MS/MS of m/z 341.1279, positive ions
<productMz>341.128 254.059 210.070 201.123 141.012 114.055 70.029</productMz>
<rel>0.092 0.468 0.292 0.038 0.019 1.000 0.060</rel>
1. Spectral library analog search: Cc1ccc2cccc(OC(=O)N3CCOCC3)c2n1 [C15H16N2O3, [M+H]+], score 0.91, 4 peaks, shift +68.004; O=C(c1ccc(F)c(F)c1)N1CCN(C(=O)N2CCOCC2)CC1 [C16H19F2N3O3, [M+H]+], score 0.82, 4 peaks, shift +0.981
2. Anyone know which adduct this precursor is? [M+H]+
3. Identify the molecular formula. C14H20N4O4S
4. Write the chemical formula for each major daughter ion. 254.059 C10H12N3O3S+, 210.070 C9H12N3OS+, 114.055 C5H8NO2+
5. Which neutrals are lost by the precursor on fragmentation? C4H9NO (morpholine) to 254.059
6. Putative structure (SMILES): Cc1cnc(N(C(=O)N2CCOCC2)C(=O)N2CCOCC2)s1
7. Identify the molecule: N-(5-methyl-1,3-thiazol-2-yl)-N-(morpholine-4-carbonyl)morpholine-4-carboxamide
8. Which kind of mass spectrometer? Orbitrap ID-X
9. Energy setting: NCE 20
